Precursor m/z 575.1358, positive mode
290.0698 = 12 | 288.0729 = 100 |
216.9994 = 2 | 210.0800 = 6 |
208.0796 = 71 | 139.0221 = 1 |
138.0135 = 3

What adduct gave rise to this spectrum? [2M+H]+
Write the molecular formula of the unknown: C12H17NO3S2
What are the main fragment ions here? 288.0729 C12H18NO3S2+, 208.0796 C11H14NOS+
Unsaturation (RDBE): 5
Molecular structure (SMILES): Cc1sc(C(=O)N2CCCC2)cc1CS(C)(=O)=O
What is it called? 1-[4-(methanesulfonylmethyl)-5-methylthiophene-2-carbonyl]pyrrolidine
Instrument: Bruker timsTOF Pro 2
Energy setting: 20/40/60 eV combined
Collision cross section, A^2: 216.3
